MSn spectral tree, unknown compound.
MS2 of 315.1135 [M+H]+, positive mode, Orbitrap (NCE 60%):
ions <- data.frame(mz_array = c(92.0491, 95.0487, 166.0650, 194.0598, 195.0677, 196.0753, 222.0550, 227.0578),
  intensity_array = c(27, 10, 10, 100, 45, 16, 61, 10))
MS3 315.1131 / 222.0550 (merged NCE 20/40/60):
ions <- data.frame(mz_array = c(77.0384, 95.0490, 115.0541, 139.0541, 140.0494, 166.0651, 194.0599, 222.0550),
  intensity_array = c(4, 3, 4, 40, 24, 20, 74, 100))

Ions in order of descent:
C20H15N2O2+, minus C6H7N gives C14H8NO2+
Question: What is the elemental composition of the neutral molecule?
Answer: C20H14N2O2
Question: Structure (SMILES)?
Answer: O=C(Nc1ccccc1)c1ccc(-c2nc3ccccc3o2)cc1
Question: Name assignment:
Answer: 4-(1,3-benzoxazol-2-yl)-N-phenylbenzamide
